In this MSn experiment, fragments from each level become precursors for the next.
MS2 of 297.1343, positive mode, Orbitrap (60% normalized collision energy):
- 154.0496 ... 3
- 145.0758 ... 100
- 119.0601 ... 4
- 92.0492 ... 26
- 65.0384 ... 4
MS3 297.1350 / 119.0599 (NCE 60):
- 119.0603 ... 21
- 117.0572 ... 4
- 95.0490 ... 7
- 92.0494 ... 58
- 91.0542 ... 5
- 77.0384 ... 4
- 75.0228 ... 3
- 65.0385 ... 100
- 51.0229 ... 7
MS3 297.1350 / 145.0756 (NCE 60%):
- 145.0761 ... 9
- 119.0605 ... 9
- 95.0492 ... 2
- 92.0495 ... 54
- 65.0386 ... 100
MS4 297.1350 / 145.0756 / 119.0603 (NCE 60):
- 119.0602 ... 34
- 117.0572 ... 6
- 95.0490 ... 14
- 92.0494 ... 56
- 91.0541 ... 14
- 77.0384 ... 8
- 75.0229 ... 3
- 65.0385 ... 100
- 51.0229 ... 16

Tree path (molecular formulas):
C16H17N4O2+, minus C9H10N2O2 gives C7H7N2+
C16H17N4O2+, minus C7H8N2O2 gives C9H9N2+, minus C2H2 gives C7H7N2+
{"adduct": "[M+H]+", "formula": "C16H16N4O2", "smiles": "c1(C(=O)NC(C)c2nc3ccccc3[nH]2)cc(C2CC2)on1"}
